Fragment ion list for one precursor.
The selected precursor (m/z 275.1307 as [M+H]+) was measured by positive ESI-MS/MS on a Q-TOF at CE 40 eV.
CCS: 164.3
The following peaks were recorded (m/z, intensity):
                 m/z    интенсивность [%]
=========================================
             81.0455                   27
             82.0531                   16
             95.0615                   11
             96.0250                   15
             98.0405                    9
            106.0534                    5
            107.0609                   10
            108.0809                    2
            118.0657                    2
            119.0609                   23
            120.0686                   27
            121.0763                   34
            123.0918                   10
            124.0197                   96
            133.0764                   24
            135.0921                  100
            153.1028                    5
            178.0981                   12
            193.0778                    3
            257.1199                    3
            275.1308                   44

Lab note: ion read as [M+H]+, so M = 275.1307 - 1.0073 = 274.1234 Da.
21 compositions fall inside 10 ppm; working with C14H15FN4O (+1.6 ppm; RDBE 9).
Top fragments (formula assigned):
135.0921 C8H11N2+, loss of C6H5FN2O
133.0764 C8H9N2+, loss of C6H7FN2O
124.0197 C6H3FNO+, loss of C8H13N3
121.0763 C7H9N2+, loss of C7H7FN2O
120.0686 C7H8N2+, loss of C7H8FN2O
119.0609 C7H7N2+, loss of C7H9FN2O
82.0531 C4H6N2+, loss of C10H10FN2O
Substructure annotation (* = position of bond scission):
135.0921 *CC1CCc2nccn2C1
133.0764 *CC1CCc2nccn2C1
124.0197 *C(=O)c1ccncc1F
121.0763 *C1CCc2nccn2C1
The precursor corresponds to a C14H15FN4O species with structure O=C(NCC1CCc2nccn2C1)c1ccncc1F.
